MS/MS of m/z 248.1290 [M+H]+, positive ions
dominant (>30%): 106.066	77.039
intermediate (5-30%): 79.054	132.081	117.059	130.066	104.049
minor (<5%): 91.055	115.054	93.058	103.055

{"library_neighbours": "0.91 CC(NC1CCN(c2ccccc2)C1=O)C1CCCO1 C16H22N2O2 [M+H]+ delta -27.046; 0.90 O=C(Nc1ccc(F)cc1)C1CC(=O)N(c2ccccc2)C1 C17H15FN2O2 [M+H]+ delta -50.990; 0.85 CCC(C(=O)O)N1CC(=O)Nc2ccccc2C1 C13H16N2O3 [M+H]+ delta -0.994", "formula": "C14H17NO3", "fragments": "106.066 C7H8N+; 79.054 C6H7+; 77.039 C6H5+", "smiles": "CC(C)c1ccc(N2CC(C(=O)O)CC2=O)cc1", "instrument": "Bruker timsTOF Pro 2", "collision_energy": "60 eV", "ccs": "160.3"}
